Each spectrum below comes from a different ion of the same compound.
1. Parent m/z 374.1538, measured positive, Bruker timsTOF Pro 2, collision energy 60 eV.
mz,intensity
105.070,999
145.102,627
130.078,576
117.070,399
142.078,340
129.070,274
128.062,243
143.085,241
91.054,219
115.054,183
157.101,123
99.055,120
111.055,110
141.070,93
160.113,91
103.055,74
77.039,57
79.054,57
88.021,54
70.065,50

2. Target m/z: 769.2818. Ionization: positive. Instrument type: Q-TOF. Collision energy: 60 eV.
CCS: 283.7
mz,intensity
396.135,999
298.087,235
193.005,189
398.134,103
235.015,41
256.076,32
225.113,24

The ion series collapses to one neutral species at 373.1465 from 374.1538 as [M+H]+; 373.1463 from 769.2818 as [2M+Na]+.
{"formula": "C19H23N3O3S", "fragments": "from the [M+H]+ precursor, 145.102 C11H13+, 142.078 C11H10+, 130.078 C10H10+, 117.070 C9H9+, 105.070 C8H9+", "smiles": "Cc1cc(NC(=O)CSCC(=O)N2CCCC2c2ccccc2C)no1"}
